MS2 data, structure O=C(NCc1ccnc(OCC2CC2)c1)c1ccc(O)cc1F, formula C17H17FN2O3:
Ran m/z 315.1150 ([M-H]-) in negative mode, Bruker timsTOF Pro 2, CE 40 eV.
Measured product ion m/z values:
large [>30%]:
111.0255 [C6H4FO-]
medium [5-30%]:
110.0176 [C6H3FO-],239.0464 [C13H7N2O3-],138.0120 [C7H3FO2-],122.0483 [C6H6N2O-],91.0195 [C6H3O-],211.0514 [C12H7N2O2-]
small [<5%]:
105.0223 [C6H3NO-]
Ion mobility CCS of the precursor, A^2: 186.3
